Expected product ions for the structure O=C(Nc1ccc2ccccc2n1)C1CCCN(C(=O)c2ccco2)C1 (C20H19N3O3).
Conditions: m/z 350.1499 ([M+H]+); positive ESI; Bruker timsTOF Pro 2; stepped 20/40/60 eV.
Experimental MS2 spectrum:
94.065 | 13%
95.013 | 100%
128.050 | 13%
138.055 | 5%
145.076 | 25%
178.087 | 11%
206.082 | 23%
350.150 | 83%
CCS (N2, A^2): 181.1
